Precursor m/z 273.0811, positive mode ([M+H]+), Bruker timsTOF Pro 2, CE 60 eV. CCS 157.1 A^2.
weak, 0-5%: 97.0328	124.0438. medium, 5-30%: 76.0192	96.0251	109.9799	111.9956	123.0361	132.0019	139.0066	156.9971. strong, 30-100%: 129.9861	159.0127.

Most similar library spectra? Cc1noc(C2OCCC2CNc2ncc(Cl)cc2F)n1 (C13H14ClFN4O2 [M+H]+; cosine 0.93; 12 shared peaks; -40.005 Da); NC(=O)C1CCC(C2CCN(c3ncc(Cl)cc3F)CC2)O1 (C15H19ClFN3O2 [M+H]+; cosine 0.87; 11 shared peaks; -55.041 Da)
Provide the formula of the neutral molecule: C12H14ClFN2O2
Precursor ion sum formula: C12H15ClFN2O2+
Contained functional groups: carboxylic acid, pyridine, piperidine, aryl fluoride, aryl chloride
SMILES: CC1(C(=O)O)CCN(c2ncc(Cl)cc2F)CC1
Name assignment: 1-(5-chloro-3-fluoropyridin-2-yl)-4-methylpiperidine-4-carboxylic acid
